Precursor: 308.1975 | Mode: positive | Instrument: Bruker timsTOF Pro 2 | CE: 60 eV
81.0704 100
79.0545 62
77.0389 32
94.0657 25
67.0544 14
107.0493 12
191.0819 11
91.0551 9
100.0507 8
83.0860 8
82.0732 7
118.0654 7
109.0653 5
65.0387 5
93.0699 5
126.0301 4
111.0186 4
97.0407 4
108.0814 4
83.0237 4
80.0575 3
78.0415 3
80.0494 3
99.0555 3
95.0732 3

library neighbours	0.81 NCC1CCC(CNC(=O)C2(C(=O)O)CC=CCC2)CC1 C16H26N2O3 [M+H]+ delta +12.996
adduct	[M+H]+
formula	C16H25N3O3
precursor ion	C16H26N3O3+
fragments	191.0819 C10H11N2O2+; 107.0493 C7H7O+; 100.0507 C3H6N3O+; 94.0657 C6H8N+; 83.0860 C6H11+; 81.0704 C6H9+; 79.0545 C6H7+; 67.0544 C5H7+
smiles	O=C(Cc1noc(CC2(O)CCCC2)n1)NC1CCCCC1
